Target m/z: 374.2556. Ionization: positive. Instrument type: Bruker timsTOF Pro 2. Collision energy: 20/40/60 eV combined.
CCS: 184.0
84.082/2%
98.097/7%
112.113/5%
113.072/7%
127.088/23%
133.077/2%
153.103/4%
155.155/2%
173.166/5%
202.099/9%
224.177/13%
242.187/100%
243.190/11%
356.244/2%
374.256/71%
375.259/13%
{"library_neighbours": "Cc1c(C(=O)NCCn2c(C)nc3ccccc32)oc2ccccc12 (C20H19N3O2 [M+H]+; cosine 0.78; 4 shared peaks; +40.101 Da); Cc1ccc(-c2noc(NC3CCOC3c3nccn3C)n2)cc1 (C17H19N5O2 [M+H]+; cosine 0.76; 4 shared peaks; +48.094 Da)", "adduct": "[M+H]+", "formula": "C20H31N5O2", "groups": "alcohol, tertiary amine, urea, benzene ring, piperazine, imidazole", "smiles": "Cc1nc2ccccc2n1CCNC(=O)N1CCN(CC(C)(C)O)C(C)C1"}
